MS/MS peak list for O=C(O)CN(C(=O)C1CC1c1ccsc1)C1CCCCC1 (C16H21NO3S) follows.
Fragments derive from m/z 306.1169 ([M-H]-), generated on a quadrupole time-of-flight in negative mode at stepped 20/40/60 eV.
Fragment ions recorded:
m/z (Th) & Intensity [%] & annotation \\
82.9955 & 4.5 & C4H3S- \\
120.0044 & 2.4 & C7H4S- \\
121.0122 & 4.6 & C7H5S- \\
122.0198 & 7.6 & C7H6S- \\
123.0278 & 14.0 & C7H7S- \\
149.0064 & 41.1 & C8H5OS- \\
151.0221 & 9.8 & C8H7OS- \\
180.0486 & 2.3 & C9H10NOS- \\
228.1389 & 4.7 &  \\
234.1313 & 3.6 & C14H20NS- \\
262.1267 & 20.1 & C15H20NOS- \\
306.1164 & 100.0 & C16H20NO3S- \\
